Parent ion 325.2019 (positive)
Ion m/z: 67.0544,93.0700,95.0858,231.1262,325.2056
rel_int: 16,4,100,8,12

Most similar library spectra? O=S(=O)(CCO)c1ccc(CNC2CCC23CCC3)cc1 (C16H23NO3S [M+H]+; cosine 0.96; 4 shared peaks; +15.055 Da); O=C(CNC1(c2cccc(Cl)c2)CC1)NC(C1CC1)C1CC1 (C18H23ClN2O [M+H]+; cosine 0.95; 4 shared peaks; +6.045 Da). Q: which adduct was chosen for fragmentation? [M+H]+. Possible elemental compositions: C19H32S2 (+0.2 ppm), C15H29FO6 (-0.6 ppm), C19H24N4O (-1.2 ppm), C16H33FOS2 (-3.3 ppm); 12 CHNOPSFCl formulas within 5 ppm. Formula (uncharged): C19H24N4O. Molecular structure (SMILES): Cc1cn(-c2ccccc2)nc1NC(=O)N(C)C(C1CC1)C1CC1. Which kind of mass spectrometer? Orbitrap ID-X. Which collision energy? NCE 15.
